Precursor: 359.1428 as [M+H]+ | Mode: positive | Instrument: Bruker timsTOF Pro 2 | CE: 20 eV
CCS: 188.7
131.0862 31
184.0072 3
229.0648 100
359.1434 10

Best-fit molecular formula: C19H22N2O3S. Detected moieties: amide, sulfonamide, benzene ring. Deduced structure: c1cc(C(=O)NC2(C)Cc3ccccc3C2)cc(S(=O)(=O)N(C)C)c1. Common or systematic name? 3-(dimethylsulfamoyl)-N-(2-methyl-2,3-dihydro-1H-inden-2-yl)benzamide.
